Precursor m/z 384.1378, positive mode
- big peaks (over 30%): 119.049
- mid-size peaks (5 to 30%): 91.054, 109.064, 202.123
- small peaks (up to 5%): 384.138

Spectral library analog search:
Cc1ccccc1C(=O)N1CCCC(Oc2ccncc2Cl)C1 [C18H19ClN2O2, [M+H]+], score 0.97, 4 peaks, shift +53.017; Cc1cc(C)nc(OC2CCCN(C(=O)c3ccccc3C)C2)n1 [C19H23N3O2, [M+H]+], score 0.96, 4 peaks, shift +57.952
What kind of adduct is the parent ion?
[M+H]+
Formulas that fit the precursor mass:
C20H21N3O3S (+0.4 ppm), C15H28Cl2N3O2P (+2.4 ppm), C13H15F6N7 (+3.2 ppm); 60 CHNOPSFCl formulas within 5 ppm
Molecular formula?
C20H21N3O3S
Sum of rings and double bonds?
12
Anyone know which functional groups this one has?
amide; sulfonamide; benzene ring; piperidine
Please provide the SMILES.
Cc1ccc(C(=O)N2CCC(N=C3NS(=O)(=O)c4ccccc43)CC2)cc1
MS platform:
Orbitrap ID-X
Collision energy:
stepped or merged NCE 20/30/60
